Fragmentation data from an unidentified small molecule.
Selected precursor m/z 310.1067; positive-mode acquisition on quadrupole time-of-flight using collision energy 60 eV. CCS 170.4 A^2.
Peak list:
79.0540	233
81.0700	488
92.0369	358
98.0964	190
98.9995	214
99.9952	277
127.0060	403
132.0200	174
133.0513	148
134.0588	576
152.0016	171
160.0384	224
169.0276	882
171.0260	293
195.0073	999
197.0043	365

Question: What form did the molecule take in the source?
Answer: [M+H]+
Question: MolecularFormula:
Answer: C13H16ClN5O2
Question: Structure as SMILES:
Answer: c1(Cl)ccc2nc(NC(=O)NC3CCCCC3O)nn2c1
